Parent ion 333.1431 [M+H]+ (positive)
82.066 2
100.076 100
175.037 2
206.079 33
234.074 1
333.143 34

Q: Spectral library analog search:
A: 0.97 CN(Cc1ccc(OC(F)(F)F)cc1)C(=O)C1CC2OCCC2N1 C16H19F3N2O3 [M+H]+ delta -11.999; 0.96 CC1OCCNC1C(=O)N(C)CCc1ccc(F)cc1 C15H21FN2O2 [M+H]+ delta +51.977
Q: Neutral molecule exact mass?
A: 332.1348
Q: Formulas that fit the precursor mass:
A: C12H20F4N2O4 (-0.3 ppm), C15H19F3N2O3 (+3.2 ppm), C20H22ClFO (+4.5 ppm), C17H26ClFOS (-5.6 ppm), C14H21FN2O6 (-7.7 ppm); 62 CHNOPSFCl formulas within 10 ppm
Q: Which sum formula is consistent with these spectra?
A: C15H19F3N2O3
Q: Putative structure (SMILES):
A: CC1OCCNC1C(=O)N(C)Cc1cccc(OC(F)(F)F)c1
Q: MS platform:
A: Bruker timsTOF Pro 2
Q: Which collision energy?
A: 20 eV
Q: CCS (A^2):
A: 166.2
